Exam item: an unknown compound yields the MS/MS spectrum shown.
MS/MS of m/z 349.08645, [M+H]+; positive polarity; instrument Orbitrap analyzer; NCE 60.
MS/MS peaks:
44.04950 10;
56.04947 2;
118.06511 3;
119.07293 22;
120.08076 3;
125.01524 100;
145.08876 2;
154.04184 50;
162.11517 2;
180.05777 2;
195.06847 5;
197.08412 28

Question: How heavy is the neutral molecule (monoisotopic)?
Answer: 348.0796
Question: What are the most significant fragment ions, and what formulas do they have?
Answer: 197.08412 C10H14ClN2+; 195.06847 C10H12ClN2+; 154.04184 C8H9ClN+; 125.01524 C7H6Cl+; 119.07293 C8H9N+; 44.04950 C2H6N+
Question: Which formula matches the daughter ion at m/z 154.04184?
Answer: C8H9ClN+
Question: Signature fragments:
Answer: 125.01524 = chlorobenzyl
Question: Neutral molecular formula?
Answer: C18H18Cl2N2O
Question: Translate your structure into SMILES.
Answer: O=C(Cc1ccc(Cl)cc1)N1CCN(c2ccc(Cl)cc2)CC1
